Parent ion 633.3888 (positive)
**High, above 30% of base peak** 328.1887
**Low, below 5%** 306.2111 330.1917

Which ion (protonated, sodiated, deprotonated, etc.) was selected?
[2M+Na]+
Neutral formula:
C18H27NO3
Which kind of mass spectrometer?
Bruker timsTOF Pro 2
Which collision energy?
20/40/60 eV combined
Collision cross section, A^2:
243.9
